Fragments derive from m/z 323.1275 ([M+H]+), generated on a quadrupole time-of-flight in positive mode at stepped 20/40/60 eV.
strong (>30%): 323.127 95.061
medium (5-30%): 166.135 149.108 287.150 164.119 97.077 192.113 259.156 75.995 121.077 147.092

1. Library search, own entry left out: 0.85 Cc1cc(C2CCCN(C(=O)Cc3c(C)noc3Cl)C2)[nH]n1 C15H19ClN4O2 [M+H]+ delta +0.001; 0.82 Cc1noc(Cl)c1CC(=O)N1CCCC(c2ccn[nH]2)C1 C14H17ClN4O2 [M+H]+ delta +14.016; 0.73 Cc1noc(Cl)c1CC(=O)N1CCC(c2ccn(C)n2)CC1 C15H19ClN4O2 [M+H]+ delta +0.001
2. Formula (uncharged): C15H19ClN4O2
3. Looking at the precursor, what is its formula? C15H20ClN4O2+
4. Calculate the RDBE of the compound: 8
5. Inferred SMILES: Cc1noc(Cl)c1CC(=O)N1CCCC(c2ccn(C)n2)C1
